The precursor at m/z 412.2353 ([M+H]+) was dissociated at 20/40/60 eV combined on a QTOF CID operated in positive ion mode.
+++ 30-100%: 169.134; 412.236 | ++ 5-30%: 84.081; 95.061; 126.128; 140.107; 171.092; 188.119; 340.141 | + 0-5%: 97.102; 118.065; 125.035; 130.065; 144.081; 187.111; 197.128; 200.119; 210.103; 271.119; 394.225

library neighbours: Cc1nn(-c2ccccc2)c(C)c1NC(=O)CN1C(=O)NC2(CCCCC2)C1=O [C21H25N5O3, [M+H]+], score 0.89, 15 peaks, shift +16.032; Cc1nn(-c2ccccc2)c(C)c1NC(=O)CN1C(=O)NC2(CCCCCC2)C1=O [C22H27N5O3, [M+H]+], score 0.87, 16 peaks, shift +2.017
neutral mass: 411.2270
formula: C22H29N5O3
name: N-(3,5-dimethyl-1-phenyl-1H-pyrazol-4-yl)-2-(2,5-dioxo-4,4-dipropylimidazolidin-1-yl)acetamide
smiles: CCCC1(CCC)NC(=O)N(CC(=O)Nc2c(C)nn(-c3ccccc3)c2C)C1=O
